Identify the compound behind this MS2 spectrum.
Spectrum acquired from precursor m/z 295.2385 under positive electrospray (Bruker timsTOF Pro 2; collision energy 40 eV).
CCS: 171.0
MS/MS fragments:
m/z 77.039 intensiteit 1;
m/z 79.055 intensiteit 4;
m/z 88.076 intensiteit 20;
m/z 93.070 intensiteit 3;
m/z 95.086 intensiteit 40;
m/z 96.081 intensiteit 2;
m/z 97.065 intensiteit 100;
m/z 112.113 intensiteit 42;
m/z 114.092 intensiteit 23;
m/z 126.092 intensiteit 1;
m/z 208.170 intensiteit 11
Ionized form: [M+H]+
Which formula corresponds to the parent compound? C17H30N2O2
Molecular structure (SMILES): CC1(C)CC1C(=O)NCC1(N2CCOCC2)CCCCC1
Q: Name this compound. (1S)-2,2-dimethyl-N-{[1-(morpholin-4-yl)cyclohexyl]methyl}cyclopropane-1-carboxamide
